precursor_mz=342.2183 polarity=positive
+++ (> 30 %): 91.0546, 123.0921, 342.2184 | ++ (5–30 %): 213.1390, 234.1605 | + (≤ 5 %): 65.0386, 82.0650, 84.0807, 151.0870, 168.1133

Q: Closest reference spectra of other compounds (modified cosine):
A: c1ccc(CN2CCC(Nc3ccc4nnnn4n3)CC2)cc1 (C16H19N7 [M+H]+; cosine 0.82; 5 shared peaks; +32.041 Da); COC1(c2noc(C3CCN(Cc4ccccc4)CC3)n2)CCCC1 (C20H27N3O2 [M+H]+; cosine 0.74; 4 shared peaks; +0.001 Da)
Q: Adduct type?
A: [M+H]+
Q: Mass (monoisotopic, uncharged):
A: 341.2103
Q: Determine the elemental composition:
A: C20H27N3O2
Q: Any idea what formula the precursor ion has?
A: C20H28N3O2+
Q: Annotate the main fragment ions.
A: 234.1605 C13H20N3O+; 123.0921 C7H11N2+; 91.0546 C7H7+
Q: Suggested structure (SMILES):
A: Cc1n[nH]c(C)c1C(C)C(=O)NC1CCCC1OCc1ccccc1
Q: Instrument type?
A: Bruker timsTOF Pro 2
Q: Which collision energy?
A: stepped 20/40/60 eV
Q: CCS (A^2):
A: 177.8
